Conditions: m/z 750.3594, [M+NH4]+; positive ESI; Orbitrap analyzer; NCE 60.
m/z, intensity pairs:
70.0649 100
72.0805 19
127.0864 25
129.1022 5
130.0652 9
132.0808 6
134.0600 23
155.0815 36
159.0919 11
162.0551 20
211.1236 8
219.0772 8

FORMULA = C36H44N8O9
GROUPS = lactam; phenol; alcohol; benzene ring; indole; pyrrolidine
SMILES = CC(C)C1NC(=O)CNC(=O)C2CCCN2C(=O)C(Cc2c[nH]c3ccccc23)NC(=O)CNC(=O)C(C(O)c2ccc(O)cc2)NC(=O)CNC1=O
